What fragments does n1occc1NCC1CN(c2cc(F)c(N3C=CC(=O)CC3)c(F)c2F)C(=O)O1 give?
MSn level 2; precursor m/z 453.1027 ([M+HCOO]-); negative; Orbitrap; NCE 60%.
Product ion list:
+++ (over 30%): 44.998 [CHO2-]
++ (5 to 30%): 68.014 [C3H2NO-]
+ (up to 5%): 247.068, 81.045 [C4H5N2-], 67.030 [C3H3N2-], 107.024 [C5H3N2O-]
